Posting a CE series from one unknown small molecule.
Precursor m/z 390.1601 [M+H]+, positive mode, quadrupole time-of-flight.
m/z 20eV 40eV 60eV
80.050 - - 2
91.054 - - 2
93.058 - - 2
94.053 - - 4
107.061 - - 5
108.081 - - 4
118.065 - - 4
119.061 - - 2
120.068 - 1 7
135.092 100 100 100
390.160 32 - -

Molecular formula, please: C18H23N5O3S
Top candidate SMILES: CN(Cc1cn2c(n1)CCCC2)S(=O)(=O)c1ccc2c(c1)n(C)c(=O)n2C
